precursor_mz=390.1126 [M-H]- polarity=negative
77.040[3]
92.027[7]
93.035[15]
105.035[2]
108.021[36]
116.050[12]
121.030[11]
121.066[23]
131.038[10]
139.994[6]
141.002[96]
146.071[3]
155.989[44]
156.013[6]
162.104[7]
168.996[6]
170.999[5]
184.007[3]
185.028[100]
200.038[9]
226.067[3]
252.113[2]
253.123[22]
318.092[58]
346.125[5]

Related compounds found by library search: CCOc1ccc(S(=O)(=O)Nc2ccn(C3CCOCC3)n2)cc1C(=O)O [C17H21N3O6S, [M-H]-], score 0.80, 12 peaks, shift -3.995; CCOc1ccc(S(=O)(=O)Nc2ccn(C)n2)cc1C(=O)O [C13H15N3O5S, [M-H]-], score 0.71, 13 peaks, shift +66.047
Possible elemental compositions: C20H18N5O2P (+0.2 ppm), C18H21N3O5S (-0.8 ppm), C17H27FNO2PS2 (-1.6 ppm); 135 CHNOPSFCl formulas within 10 ppm
Give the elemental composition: C18H21N3O5S
What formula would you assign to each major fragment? 318.092 C15H16N3O3S-; 200.038 C8H10NO3S-; 185.028 C8H9O3S-; 141.002 C6H5O2S-; 121.066 C8H9O-; 121.030 C7H5O2-; 116.050 C8H6N-; 93.035 C6H5O-
Best-matching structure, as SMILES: CCOc1ccc(S(=O)(=O)N2CC=C(c3ccnn3C)CC2)cc1C(=O)O
Which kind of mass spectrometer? Bruker timsTOF Pro 2
CE: 40 eV
Collision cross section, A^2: 187.5
